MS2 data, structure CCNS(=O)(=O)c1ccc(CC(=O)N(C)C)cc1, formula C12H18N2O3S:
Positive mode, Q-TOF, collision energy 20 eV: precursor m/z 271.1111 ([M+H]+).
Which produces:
dominant (30-100%):
162.0919 [C10H12NO+] 226.0540 [C10H12NO3S+] 271.1118 [C12H19N2O3S+]
intermediate (5-30%):
164.1059 [C10H14NO+] 190.0977
minor (0-5%):
228.0509 228.0689 [C10H14NO3S+]
